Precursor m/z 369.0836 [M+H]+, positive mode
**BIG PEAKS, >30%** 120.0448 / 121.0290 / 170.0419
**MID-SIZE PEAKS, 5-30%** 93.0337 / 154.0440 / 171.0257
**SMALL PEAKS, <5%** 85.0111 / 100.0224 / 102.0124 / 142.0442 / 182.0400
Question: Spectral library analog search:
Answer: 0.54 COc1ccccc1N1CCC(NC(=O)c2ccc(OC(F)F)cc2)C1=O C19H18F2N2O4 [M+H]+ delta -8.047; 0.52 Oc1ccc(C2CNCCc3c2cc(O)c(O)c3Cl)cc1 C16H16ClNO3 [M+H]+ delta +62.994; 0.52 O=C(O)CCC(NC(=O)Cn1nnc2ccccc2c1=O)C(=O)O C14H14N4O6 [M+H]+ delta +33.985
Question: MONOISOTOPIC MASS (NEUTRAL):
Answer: 368.0755
Question: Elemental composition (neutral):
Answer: C15H14F2N4O3S
Question: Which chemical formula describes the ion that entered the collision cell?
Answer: C15H15F2N4O3S+
Question: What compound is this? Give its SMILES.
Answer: O=C(CSc1nncn1C1CC1)NC(=O)c1ccc(OC(F)F)cc1
Question: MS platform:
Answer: Bruker timsTOF Pro 2
Question: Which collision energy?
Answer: 60 eV
Question: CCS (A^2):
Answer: 186.0
